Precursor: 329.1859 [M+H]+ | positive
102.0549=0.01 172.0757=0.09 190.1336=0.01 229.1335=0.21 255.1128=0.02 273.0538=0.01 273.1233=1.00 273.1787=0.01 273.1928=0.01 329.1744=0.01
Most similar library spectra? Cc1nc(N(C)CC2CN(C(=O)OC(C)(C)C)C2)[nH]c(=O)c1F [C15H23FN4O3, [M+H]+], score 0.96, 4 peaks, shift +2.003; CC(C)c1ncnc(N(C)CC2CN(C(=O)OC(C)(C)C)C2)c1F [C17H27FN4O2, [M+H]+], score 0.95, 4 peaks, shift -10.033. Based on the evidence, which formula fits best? C19H24N2O3. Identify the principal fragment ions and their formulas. 273.1233 C15H17N2O3+, 229.1335 C14H17N2O+, 172.0757 C11H10NO+. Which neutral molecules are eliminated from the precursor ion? C4H8 (butene) to 273.1233, C5H8O2 (a Boc group, as isobutene + CO2) to 229.1335. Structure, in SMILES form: CC(C)(C)OC(=O)NCCCOc1ccc(-c2ccccn2)cc1. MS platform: Orbitrap ID-X. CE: 20% (normalized).
